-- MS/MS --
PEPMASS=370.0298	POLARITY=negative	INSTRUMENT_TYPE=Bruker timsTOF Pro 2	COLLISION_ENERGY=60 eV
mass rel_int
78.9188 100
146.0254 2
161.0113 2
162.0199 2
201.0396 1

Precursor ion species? [M-H]-
Composition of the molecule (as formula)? C15H18BrNO5
Signature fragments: 78.9188 = bromide
Tentative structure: CCOc1c(Br)cc(C(=O)N(CC(=O)O)C2CC2)cc1OC
